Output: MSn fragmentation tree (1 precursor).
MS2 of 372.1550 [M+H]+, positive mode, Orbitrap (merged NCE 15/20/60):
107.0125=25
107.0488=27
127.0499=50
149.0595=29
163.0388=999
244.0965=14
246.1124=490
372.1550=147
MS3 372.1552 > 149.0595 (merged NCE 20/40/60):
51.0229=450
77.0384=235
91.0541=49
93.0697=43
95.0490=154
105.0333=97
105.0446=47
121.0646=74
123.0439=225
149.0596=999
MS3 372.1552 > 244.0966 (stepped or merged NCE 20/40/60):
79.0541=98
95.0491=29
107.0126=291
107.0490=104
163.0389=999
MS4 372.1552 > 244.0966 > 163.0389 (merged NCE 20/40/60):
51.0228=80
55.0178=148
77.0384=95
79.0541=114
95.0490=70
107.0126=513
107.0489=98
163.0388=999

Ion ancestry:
C19H22N3O5+ -(C10H13N3O3)-> C9H9O2+
C19H22N3O5+ -(C5H8N2O2)-> C14H14NO3+ -(C5H7N)-> C9H7O3+
- Which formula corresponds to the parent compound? C19H21N3O5
- Molecular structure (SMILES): C1CN(C(=O)c2cccc3c2OCCO3)CCC1Oc1ncc(OC)cn1
